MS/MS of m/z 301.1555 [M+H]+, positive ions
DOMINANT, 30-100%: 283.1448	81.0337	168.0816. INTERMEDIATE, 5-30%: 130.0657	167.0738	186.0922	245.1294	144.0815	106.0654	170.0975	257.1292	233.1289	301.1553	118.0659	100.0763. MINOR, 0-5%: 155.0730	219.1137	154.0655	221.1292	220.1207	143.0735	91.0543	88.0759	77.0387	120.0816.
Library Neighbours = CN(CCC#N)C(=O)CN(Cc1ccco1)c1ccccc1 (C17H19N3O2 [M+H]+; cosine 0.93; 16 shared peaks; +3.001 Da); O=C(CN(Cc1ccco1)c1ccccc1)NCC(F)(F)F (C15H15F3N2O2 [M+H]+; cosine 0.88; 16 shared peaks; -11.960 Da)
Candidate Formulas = C17H20N2O3 (+2.8 ppm), C16H25ClO3 (-3.3 ppm), C12H21ClN6O (+5.6 ppm), C17H23ClF2 (+8.6 ppm); 31 CHNOPSFCl formulas within 10 ppm
Formula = C17H20N2O3
Name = 2-{[(furan-2-yl)methyl](phenyl)amino}-1-(morpholin-4-yl)ethan-1-one
Smiles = O=C(CN(Cc1ccco1)c1ccccc1)N1CCOCC1
Instrument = Bruker timsTOF Pro 2
Collision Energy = 20/40/60 eV combined
Ccs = 168.8
